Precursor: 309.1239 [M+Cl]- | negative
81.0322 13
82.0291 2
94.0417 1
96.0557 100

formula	C13H18N6O
smiles	Cn1nccc1NC(=O)NCC1CCn2ccnc2C1
instrument	Bruker timsTOF Pro 2
collision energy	40 eV
ccs	175.0
